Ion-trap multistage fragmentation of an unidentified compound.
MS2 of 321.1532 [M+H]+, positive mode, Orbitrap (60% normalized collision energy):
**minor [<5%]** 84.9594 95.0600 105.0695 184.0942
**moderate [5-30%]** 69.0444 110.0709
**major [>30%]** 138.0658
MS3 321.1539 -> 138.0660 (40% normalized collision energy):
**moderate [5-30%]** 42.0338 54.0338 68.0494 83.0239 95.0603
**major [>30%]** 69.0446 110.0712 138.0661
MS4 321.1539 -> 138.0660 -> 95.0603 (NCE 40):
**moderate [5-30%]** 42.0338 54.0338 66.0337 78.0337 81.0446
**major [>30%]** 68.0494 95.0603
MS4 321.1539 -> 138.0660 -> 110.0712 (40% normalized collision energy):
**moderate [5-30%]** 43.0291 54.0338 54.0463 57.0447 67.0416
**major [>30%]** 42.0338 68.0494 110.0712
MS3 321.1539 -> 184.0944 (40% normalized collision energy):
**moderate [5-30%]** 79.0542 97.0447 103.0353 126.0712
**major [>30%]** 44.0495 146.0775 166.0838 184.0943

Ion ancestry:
C13H20F3N4O2+ -(C7H12F3NO)-> C6H8N3O+ -(CHNO)-> C5H7N2+
C13H20F3N4O2+ -(C7H12F3NO)-> C6H8N3O+ -(CO)-> C5H8N3+
C13H20F3N4O2+ -(C6H7N3O)-> C7H13F3NO+
formula	C13H19F3N4O2
name	N-(1,3-dimethyl-1H-pyrazol-5-yl)-4-hydroxy-4-(trifluoromethyl)azepane-1-carboxamide
smiles	Cc1cc(NC(=O)N2CCCC(O)(C(F)(F)F)CC2)n(C)n1
